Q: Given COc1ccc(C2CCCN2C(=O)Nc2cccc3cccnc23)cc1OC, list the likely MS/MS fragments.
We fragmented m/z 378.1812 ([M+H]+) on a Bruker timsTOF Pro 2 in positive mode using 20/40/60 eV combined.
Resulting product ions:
minor: m/z 116.0501; 121.0653; 128.0520; 129.0669; 137.0602; 149.0601; 151.0754; 159.0812; 161.0604; 176.0836; 234.1128; 378.1808
moderate: m/z 143.0610; 145.0648; 160.0886; 165.0553
major: m/z 145.0766; 171.0560; 191.1074; 208.1339
Collision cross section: 189.6
